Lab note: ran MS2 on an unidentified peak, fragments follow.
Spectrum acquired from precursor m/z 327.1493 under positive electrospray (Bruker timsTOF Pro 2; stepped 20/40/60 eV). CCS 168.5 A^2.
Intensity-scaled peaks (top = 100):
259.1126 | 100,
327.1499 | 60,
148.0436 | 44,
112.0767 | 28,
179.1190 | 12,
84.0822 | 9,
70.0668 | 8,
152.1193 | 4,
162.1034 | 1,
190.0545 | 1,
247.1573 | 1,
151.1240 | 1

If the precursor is [M+H]+, then M = 327.1493 - 1.0073 = 326.1420 Da.
Elemental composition C14H22N4O3S (+2.3 ppm, RDBE 6), picked from 43 formulas within 10 ppm.
Reading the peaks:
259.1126 C11H19N2O3S+, loss of C3H4N2
179.1190 C10H15N2O+, loss of C4H8N2O2S
152.1193 C8H14N3+, loss of C6H9NO3S
148.0436 C5H10NO2S+, loss of C9H13N3O
112.0767 C6H10NO+, loss of C8H13N3O2S
84.0822 C5H10N+, loss of C9H13N3O3S
70.0668 C4H8N+, loss of C10H15N3O3S; pyrrolinium (proline/pyrrolidine immonium)
Fragment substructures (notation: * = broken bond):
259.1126 *CC1CCCN1C(=O)C1CCCN1S(C)(=O)=O
179.1190 *CC1CCCN1C(=O)C1CCCN1*
152.1193 *N1CCCC1Cn1cccn1
148.0436 *C1CCCN1S(C)(=O)=O
Note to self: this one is CS(=O)(=O)N1CCCC1C(=O)N1CCCC1Cn1cccn1, C14H22N4O3S.
Note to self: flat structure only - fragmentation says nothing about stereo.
